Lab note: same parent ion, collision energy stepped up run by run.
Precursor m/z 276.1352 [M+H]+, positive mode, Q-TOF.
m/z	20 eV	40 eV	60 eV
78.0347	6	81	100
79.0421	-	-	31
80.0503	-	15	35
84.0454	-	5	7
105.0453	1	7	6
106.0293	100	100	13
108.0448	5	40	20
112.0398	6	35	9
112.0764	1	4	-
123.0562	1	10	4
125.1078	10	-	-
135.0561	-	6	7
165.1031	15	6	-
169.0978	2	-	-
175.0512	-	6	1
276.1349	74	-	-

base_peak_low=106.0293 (C6H4NO+); base_peak_high=78.0347 (C5H4N+)
Which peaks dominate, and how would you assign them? 165.1031 C9H13N2O+, 125.1078 C7H13N2+, 123.0562 C6H7N2O+, 112.0398 C5H6NO2+, 108.0448 C6H6NO+, 106.0293 C6H4NO+, 80.0503 C5H6N+, 79.0421 C5H5N+. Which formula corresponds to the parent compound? C14H17N3O3. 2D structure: CCCN(C(=O)c1cccnc1)C1CC(=O)N(C)C1=O.
